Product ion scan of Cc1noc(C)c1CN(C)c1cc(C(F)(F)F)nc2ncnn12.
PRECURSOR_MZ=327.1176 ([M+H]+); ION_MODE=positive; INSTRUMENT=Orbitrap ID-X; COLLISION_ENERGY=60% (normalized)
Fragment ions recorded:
BIG PEAKS, above 30% of base peak: 68.049 [C4H6N+], 218.065 [C7H7F3N5+] | MID-SIZE PEAKS, 5-30%: 176.043, 104.030, 110.060 [C6H8NO+], 43.018
